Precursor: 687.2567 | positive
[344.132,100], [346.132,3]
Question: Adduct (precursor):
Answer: [2M+H]+
Question: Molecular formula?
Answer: C19H21NO3S
Question: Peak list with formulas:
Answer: 344.132 C19H22NO3S+
Question: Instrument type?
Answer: Bruker timsTOF Pro 2
Question: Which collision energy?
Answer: 20 eV
Question: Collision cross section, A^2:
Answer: 257.3
